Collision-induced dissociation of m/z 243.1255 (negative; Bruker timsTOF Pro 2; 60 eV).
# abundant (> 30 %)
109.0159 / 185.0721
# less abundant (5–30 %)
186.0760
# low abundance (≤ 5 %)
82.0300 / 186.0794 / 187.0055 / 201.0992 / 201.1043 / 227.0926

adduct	[M-H]-
candidate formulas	C13H16N4O (+1.5 ppm), C10H17FN4O2 (-3.2 ppm), C11H21N2O2P (-5.3 ppm), C8H16F4N4 (+6.8 ppm); 9 CHNOPSFCl formulas within 10 ppm
formula	C13H16N4O
precursor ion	C13H15N4O-
fragments	227.0926 C12H11N4O-, 109.0159 C3HN4O-
smiles	CC(C)(C)c1ccc(C(=O)Nc2nnc[nH]2)cc1
